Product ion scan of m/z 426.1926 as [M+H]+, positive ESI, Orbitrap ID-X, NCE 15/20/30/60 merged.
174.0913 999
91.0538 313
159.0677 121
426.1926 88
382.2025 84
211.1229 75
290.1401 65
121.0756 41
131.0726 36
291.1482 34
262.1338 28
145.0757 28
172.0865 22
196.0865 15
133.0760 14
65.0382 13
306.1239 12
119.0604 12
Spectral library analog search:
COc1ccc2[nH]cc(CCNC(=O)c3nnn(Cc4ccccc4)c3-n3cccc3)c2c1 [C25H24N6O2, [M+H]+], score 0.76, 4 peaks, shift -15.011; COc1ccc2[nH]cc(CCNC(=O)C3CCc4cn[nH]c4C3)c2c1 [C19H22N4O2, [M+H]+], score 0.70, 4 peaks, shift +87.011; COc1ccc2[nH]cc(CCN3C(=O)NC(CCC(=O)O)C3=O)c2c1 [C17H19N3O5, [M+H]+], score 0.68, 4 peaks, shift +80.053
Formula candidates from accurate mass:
C13H30ClF2N5O6 (+0.1 ppm), C25H23N5O2 (+0.3 ppm), C17H24F5N5O2 (+0.7 ppm), C19H28ClF4N3O (-0.9 ppm), C24H28ClN3O2 (-4.0 ppm); 61 CHNOPSFCl formulas within 5 ppm
State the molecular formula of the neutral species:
C24H28ClN3O2
Which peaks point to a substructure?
91.0538 = benzyl/tropylium
double_bond_equivalents:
12
Identify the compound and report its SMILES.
COc1ccc2c(c1)c(CN1CCC(C(=O)NCc3ccccc3Cl)CC1)cn2C
Annotated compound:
N-[(2-CHLOROPHENYL)METHYL]-1-[(5-METHOXY-1-METHYL-1H-INDOL-3-YL)METHYL]PIPERIDINE-4-CARBOXAMIDE
